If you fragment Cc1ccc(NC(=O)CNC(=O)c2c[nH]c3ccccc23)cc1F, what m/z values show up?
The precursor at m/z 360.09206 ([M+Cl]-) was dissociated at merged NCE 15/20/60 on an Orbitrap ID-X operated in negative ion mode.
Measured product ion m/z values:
strong (>30%): 324.11477 207.05737 116.05056
medium (5-30%): 181.07849 41.99821 124.05679
